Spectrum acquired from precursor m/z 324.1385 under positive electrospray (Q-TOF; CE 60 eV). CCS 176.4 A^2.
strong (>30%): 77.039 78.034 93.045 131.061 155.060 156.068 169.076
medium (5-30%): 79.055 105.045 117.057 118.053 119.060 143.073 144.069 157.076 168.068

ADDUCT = [M+H]+
NEUTRAL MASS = 323.1304
PRECURSOR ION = C15H22N3O3S+
FRAGMENTS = 169.076 C11H9N2+, 155.060 C10H7N2+, 93.045 C5H5N2+, 78.034 C5H4N+, 77.039 C6H5+
FORMULA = C15H21N3O3S
RDBE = 7
SMILES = O=S(=O)(NCC1CC1)c1cccnc1N1CC2CC2(CO)C1
